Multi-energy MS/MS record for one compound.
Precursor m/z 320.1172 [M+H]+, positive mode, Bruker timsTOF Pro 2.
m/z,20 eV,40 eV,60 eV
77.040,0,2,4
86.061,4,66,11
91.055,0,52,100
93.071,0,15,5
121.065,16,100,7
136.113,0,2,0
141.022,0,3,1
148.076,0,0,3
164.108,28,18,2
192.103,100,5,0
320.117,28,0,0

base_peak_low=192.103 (C11H14NO2+); base_peak_high=91.055 (C7H7+)
{"fragments": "192.103 C11H14NO2+; 164.108 C10H14NO+; 121.065 C8H9O+; 93.071 C7H9+; 91.055 C7H7+; 86.061 C4H8NO+", "formula": "C16H18ClN3O2", "smiles": "N(Cc1ccccc1OCC(=O)N(C)C)c1cc(Cl)ccn1"}
